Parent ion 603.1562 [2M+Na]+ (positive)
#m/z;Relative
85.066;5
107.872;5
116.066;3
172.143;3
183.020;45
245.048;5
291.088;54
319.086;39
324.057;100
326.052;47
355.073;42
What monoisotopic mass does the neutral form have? 290.0822. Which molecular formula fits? C15H15ClN2O2. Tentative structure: C(=O)(c1ccncc1Cl)N(C)C(C)c1cccc(O)c1. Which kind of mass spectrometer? Bruker timsTOF Pro 2. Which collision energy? stepped 20/40/60 eV. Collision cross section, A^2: 288.1.
